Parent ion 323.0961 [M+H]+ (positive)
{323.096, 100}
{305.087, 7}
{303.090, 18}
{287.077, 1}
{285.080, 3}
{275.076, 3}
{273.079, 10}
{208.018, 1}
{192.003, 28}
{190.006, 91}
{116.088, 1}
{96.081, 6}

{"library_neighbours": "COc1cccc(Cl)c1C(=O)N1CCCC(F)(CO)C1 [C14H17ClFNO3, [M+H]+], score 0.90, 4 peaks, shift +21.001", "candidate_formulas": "C16H16ClFN2O2 (+1.2 ppm), C12H17F2N2O4P (-1.8 ppm), C8H14F4N4O5 (-3.8 ppm), C15H19N2O2PS (-5.2 ppm); 70 CHNOPSFCl formulas within 10 ppm", "formula": "C16H16ClFN2O2", "neutral_losses": "FH (hydrogen fluoride) to 303.090", "smiles": "O=C(c1ccc(Cl)c2cccnc12)N1CCCC(F)(CO)C1", "instrument": "Bruker timsTOF Pro 2", "collision_energy": "20 eV", "ccs": "168.2"}
